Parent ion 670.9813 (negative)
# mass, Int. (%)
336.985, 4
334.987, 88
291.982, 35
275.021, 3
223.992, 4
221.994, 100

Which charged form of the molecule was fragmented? [2M-H]-
Anyone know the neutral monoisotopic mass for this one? 335.9947
Formula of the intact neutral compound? C12H8ClF3N2O2S
Can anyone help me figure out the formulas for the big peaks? 221.994 C8H4ClF3NO-
Contained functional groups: amide, benzene ring, thiazole, trifluoromethyl, aryl chloride
Annotation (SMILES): O=C(NCc1csc(=O)[nH]1)c1ccc(Cl)c(C(F)(F)F)c1
So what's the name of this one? 4-chloro-N-[(2-oxo-2,3-dihydro-1,3-thiazol-4-yl)methyl]-3-(trifluoromethyl)benzamide
Which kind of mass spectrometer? Bruker timsTOF Pro 2
Which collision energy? 40 eV
Collision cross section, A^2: 252.4
